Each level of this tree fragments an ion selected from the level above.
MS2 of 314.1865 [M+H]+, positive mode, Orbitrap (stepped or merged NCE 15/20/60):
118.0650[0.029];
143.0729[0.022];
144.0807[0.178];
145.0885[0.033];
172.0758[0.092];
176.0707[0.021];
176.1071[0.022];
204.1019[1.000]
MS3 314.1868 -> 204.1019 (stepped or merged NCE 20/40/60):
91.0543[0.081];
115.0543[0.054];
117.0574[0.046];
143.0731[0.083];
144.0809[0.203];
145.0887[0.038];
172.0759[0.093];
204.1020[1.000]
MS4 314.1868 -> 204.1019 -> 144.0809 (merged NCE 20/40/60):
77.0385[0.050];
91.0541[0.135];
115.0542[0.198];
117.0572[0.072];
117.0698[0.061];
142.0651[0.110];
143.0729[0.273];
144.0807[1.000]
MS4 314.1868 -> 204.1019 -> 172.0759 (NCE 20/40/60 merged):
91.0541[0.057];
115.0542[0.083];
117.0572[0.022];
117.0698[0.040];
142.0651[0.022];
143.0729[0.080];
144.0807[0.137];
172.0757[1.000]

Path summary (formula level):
C18H24N3O2+ -(C6H10N2)-> C12H14NO2+ -(C2H4O2)-> C10H10N+
C18H24N3O2+ -(C6H10N2)-> C12H14NO2+ -(CH4O)-> C11H10NO+
formula: C18H23N3O2
smiles: COC1CCN(c2ccc(C(=O)NCCn3cccc3)cc2)C1
